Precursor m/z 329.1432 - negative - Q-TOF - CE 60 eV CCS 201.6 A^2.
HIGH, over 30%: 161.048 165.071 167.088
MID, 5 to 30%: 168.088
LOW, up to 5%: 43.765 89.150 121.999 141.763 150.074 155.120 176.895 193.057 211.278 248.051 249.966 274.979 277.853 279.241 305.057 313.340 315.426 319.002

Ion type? [M-H]-. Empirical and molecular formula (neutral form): C20H18N4O. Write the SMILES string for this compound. n1cnc(NCC(c2ccccc2)c2ccccc2)c2c(C)noc12. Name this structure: N-(2,2-diphenylethyl)-3-methyl-[1,2]oxazolo[5,4-d]pyrimidin-4-amine.
